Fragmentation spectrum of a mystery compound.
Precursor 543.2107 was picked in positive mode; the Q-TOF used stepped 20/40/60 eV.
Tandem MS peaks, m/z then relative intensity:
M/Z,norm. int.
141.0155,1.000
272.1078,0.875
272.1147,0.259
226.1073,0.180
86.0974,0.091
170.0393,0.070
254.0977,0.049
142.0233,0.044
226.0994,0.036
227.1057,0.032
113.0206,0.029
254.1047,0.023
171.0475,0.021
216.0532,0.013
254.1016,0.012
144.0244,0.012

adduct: [2M+H]+
formula: C13H15F2NO3
smiles: CC(C)CN(CC(=O)O)C(=O)c1cc(F)ccc1F
name: 2-[1-(2,5-difluorophenyl)-N-(2-methylpropyl)formamido]acetic acid
